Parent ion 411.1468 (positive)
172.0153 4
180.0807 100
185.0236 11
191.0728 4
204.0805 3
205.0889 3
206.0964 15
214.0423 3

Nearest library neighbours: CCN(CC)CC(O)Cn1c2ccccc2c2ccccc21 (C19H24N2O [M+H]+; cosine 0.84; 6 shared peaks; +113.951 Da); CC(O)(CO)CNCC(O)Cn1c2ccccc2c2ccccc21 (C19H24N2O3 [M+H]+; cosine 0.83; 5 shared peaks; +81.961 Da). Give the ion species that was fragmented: [M+H]+. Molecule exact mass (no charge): 410.1397. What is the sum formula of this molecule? C23H23ClN2O3. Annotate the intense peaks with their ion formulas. 206.0964 C15H12N+, 180.0807 C13H10N+, 172.0153 C7H7ClNO2+. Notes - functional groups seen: alcohol, methoxy, aniline nitrogen, benzene ring, indole, aryl chloride. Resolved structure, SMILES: COc1cc(NCC(O)Cn2c3ccccc3c3ccccc32)c(OC)cc1Cl. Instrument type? Orbitrap ID-X. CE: NCE 60.
